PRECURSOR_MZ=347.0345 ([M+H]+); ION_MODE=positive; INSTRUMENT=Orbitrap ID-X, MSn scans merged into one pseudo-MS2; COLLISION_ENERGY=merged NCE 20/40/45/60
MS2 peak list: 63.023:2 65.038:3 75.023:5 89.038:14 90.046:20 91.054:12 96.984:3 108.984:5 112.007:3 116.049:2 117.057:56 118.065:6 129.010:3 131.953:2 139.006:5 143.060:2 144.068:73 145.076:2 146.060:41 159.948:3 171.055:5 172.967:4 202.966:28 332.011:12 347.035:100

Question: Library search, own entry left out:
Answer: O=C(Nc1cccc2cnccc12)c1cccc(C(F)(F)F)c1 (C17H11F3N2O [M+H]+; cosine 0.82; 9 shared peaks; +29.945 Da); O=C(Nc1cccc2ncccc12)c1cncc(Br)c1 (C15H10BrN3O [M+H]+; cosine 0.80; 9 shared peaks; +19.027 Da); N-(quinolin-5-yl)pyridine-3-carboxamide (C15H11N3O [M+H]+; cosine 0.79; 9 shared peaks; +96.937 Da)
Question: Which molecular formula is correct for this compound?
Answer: C17H12Cl2N2O2
Question: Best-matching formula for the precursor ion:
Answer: C17H13Cl2N2O2+
Question: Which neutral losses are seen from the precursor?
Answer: CH3 (a methyl radical) to 332.011
Question: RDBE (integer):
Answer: 12
Question: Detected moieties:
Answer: amide; methoxy; benzene ring; pyridine; aryl chloride
Question: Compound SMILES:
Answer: COc1c(Cl)cc(C(=O)Nc2cccc3ncccc23)cc1Cl
Question: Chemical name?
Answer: 3,5-dichloro-4-methoxy-N-(5-quinolinyl)benzamide
